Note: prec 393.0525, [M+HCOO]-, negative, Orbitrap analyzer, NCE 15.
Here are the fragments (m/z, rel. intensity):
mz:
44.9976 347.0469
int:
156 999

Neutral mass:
348.0545
Assign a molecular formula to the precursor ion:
C17H15Cl2N4O3-
Top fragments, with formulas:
347.0469 C16H13Cl2N4O-
Interpret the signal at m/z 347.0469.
C16H13Cl2N4O-
Which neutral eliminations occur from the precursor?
CH2O2 (formic acid from the adduct) to 347.0469
Elemental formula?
C16H14Cl2N4O
Unsaturation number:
11
Annotated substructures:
benzene ring, aryl chloride
Compound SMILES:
Clc1cccc(Cl)c1COc1cccc(CNc2ncn[nH]2)c1
Record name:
N-{3-[(2,6-dichlorobenzyl)oxy]benzyl}-4H-1,2,4-triazol-3-amine
